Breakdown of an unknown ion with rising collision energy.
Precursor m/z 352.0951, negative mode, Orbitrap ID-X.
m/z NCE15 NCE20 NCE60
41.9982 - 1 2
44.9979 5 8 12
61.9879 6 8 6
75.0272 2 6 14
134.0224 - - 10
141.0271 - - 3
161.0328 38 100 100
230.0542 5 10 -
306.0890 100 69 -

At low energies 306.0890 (C12H15F3N3OS-) dominates the spectrum; 161.0328 (C6H4F3N2-) does so at high energies.
In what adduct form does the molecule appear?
[M+HCOO]-
Formula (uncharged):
C12H16F3N3OS
Candidate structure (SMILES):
CC(C)SCCNC(=O)Nc1cc(C(F)(F)F)ccn1
